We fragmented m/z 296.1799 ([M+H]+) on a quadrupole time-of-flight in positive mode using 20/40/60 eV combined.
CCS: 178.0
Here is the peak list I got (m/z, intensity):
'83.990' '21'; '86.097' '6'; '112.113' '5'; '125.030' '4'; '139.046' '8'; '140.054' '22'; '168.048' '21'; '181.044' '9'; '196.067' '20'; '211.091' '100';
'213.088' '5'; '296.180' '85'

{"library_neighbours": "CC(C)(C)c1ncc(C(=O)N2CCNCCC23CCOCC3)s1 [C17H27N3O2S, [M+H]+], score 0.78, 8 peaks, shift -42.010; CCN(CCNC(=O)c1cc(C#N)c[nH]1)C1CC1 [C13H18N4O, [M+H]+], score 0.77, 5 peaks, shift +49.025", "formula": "C15H25N3OS", "fragments": "211.091 C10H15N2OS+; 140.054 C7H10NS+; 83.990 C3H2NS+", "smiles": "CC(C)(C)c1ncc(C(=O)NCCN2CCCCC2)s1"}
